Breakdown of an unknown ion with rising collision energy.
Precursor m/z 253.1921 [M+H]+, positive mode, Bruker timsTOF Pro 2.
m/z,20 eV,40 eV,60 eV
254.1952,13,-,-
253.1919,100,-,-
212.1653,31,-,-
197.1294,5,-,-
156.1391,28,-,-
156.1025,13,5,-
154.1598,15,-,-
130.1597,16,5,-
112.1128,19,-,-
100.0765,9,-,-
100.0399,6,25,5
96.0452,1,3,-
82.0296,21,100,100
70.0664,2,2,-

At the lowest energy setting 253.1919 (C14H25N2O2+) is the base peak; at the highest, 82.0296 (C4H4NO+) is.
{"fragments": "156.1391 C9H18NO+; 154.1598 C10H20N+; 130.1597 C8H20N+; 112.1128 C7H14N+; 82.0296 C4H4NO+", "formula": "C14H24N2O2", "smiles": "CCCCN(CCCC)C(=O)Cc1cc(C)no1"}
